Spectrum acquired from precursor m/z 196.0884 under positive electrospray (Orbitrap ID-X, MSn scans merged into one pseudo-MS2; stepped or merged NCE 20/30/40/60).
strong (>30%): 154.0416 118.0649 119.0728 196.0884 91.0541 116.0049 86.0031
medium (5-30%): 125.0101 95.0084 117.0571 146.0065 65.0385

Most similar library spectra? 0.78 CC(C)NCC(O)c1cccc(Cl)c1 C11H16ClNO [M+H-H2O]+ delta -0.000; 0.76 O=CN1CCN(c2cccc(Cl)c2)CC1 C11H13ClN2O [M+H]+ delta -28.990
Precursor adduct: [M+H-H2O]+
Uncharged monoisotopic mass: 213.0920
Deduce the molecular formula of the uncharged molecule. C11H16ClNO
What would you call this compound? Clorprenaline
In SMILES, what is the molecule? CC(C)NCC(O)c1ccccc1Cl
